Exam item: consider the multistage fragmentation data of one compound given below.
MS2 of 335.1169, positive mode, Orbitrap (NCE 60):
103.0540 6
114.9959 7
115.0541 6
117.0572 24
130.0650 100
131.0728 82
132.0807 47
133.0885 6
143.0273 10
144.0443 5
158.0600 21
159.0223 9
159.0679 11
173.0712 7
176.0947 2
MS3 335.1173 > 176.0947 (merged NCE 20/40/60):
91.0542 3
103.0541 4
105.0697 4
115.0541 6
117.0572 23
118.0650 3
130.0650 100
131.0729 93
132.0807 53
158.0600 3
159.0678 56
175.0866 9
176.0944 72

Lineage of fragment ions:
C15H19N4O3S+ -(C5H7N2O2S)-> C10H12N2O+
ADDUCT: [M+H]+
FORMULA: C15H18N4O3S
SMILES: CCn1cc(S(=O)(=O)N2CCCc3c(C(N)=O)cccc32)cn1
